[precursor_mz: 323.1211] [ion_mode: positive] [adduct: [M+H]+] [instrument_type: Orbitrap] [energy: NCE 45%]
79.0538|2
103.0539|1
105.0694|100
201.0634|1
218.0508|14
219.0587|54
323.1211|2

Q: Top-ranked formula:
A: C19H18N2OS
Q: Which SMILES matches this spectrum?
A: c1(OC)ccc(-c2ccc(SCc3ccccc3C)nn2)cc1
